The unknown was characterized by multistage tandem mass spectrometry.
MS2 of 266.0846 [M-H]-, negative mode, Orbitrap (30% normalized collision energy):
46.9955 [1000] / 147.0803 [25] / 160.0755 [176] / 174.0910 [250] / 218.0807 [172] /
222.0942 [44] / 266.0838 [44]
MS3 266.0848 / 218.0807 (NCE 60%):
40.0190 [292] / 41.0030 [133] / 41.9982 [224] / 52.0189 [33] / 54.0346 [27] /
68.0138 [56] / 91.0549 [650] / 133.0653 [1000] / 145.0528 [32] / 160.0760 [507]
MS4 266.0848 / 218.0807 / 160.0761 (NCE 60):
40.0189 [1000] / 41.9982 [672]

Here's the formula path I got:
C13H16NO3S-, minus CH4S gives C12H12NO3-, minus C2H2O2 gives C10H10NO-
- Empirical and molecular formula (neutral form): C13H17NO3S
- Report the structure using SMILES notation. c1cc(C(=O)NC(CCSC)C(=O)O)ccc1C
